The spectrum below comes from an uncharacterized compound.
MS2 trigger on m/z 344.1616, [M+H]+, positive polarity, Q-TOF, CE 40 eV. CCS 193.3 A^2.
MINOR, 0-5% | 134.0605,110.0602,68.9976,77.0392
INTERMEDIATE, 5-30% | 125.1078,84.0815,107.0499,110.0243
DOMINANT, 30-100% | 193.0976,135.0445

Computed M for [M+H]+: 344.1616 - 1.0073 = 343.1543
Note: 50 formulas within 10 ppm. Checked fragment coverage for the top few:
C15H22FN3O5 -0.1 ppm, 100%
C11H21N9O2S +1.3 ppm, 100%
C18H21N3O4 +3.3 ppm, 100%
C13H22ClN7O2 +5.7 ppm, 100%
Tie-break: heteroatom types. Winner C18H21N3O4 (+3.3 ppm, RDBE 10); runner-up C15H22FN3O5 needs more element kinds.
Reading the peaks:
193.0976 C10H13N2O2+, loss of C8H9NO2
135.0445 C8H7O2+, loss of C10H15N3O2
125.1078 C7H13N2+, loss of C11H9NO4
107.0499 C7H7O+, loss of C11H15N3O3
This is 4-{[(2-tert-butyl-4-methyl-6-oxo-1,6-dihydropyrimidin-5-yl)formamido]methyl}benzoic acid (C18H21N3O4): Cc1nc(C(C)(C)C)[nH]c(=O)c1C(=O)NCc1ccc(C(=O)O)cc1
